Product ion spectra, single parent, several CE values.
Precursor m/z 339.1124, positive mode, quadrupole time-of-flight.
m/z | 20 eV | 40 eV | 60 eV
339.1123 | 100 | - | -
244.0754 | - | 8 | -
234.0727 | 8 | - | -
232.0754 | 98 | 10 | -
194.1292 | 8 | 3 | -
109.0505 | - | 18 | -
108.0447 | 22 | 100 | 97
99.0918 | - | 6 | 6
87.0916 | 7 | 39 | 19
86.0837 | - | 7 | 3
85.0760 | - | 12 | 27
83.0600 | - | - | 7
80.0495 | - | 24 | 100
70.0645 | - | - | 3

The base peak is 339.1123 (C14H19N4O4S+) when the collision energy is low and 80.0495 (C5H6N+) when it is high.
{"adduct": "[M+H]+", "fragments": "232.0754 C8H14N3O3S+; 108.0447 C6H6NO+; 87.0916 C4H11N2+; 85.0760 C4H9N2+; 80.0495 C5H6N+", "formula": "C14H18N4O4S", "smiles": "O=S(=O)(Cc1ccon1)N1CCN(Cc2ncccc2O)CC1"}
